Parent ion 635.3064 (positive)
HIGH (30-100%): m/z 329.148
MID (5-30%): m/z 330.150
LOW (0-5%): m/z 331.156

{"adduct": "[2M+Na]+", "formula": "C16H22N2O4", "fragments": "329.148 C16H22N2NaO4+", "instrument": "Bruker timsTOF Pro 2", "collision_energy": "40 eV", "ccs": "244.8"}
